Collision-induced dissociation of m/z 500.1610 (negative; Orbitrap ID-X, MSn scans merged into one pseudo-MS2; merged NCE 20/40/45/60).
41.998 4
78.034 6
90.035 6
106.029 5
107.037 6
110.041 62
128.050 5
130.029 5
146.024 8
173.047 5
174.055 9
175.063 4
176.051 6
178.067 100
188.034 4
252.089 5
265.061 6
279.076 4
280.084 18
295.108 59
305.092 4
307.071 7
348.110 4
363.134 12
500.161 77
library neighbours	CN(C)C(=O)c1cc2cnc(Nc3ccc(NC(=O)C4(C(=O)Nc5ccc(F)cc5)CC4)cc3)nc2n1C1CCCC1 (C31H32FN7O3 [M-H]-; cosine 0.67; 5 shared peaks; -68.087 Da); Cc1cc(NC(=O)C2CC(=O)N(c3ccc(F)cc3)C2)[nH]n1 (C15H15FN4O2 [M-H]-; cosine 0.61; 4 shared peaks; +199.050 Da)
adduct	[M-H]-
candidate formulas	C22H33FN3O3PS2 (-0.4 ppm), C19H30ClF2N3O8 (-1.3 ppm), C28H24FN3O5 (-3.4 ppm); 187 CHNOPSFCl formulas within 5 ppm
formula	C28H24FN3O5
fragments	295.108 C17H15N2O3-, 280.084 C16H12N2O3-, 110.041 C6H5FN-
class	Organic oxygen compounds > Organooxygen compounds > Ethers
groups	amide; methoxy; benzene ring; pyridine; aryl fluoride
smiles	COc1cc2nccc(Oc3ccc(NC(=O)C4(C(=O)Nc5ccc(F)cc5)CC4)cc3)c2cc1OC
name	Cabozantinib
